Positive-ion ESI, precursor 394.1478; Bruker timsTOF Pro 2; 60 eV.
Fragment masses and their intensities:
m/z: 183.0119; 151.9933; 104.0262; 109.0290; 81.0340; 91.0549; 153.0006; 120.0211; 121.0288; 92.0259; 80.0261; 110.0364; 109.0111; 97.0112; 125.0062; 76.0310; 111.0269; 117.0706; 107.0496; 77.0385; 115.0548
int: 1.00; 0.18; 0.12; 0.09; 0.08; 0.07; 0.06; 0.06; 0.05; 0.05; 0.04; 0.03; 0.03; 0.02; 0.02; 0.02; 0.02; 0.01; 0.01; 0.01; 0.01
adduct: [M+H]+
formula: C23H23NO3S
smiles: CS(=O)(=O)c1ccccc1C(=O)NCCC(c1ccccc1)c1ccccc1
name: N-(3,3-diphenylpropyl)-2-methanesulfonylbenzamide
